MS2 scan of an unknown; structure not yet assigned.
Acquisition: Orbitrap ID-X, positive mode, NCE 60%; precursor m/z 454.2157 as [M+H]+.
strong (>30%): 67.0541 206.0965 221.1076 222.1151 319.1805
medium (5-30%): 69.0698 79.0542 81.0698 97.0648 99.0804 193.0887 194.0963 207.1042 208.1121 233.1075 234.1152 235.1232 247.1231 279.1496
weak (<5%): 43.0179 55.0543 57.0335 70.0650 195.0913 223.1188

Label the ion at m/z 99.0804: C6H11O+. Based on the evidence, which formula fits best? C25H31N3O3S. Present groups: sulfone; tertiary amine; aniline nitrogen; benzene ring; indole. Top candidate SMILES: O=S1(=O)CCN(Cc2cc(NCC3CCOCC3)c3[nH]c(-c4ccccc4)cc3c2)CC1.
